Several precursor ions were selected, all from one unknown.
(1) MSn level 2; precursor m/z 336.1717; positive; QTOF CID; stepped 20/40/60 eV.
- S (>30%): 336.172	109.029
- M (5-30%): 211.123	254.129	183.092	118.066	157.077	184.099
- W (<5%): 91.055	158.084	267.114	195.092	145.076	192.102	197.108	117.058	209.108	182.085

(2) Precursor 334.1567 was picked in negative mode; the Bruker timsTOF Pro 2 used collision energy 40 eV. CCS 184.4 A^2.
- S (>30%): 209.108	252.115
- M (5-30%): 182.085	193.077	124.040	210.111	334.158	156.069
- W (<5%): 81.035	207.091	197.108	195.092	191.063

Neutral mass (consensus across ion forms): 335.1644 from 336.1717 as [M+H]+, 335.1640 from 334.1567 as [M-H]-
1. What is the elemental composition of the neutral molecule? C20H21N3O2
2. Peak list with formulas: from the [M-H]- precursor, 252.115 C15H14N3O-; 209.108 C14H13N2-; 193.077 C13H9N2-; 182.085 C12H10N2-; 124.040 C6H6NO2-
3. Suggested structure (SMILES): Cc1ccoc1C(=O)N1CCCCC1c1nc(-c2ccccc2)c[nH]1
4. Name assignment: 1-(3-methylfuran-2-carbonyl)-2-(4-phenyl-1H-imidazol-2-yl)piperidine
